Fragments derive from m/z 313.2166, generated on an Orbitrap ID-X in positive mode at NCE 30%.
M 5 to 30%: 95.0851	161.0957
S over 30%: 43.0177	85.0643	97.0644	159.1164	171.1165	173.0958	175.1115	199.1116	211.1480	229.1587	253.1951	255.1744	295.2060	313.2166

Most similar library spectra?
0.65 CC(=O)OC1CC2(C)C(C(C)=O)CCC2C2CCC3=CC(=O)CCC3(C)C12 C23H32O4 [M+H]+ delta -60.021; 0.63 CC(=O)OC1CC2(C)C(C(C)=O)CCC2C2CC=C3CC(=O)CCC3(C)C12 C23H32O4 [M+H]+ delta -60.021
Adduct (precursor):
[M+H]+
Exact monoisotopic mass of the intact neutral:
312.2089
Formula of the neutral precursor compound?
C21H28O2
Which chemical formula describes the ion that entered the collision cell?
C21H29O2+
Loss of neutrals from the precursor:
H2O (water) to 295.2060
Canonical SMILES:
CC(=O)C1CCC2C3C=CC4=CC(=O)CCC4(C)C3CCC12C
Q: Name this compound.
Pregna-4,6-diene-3,20-dione
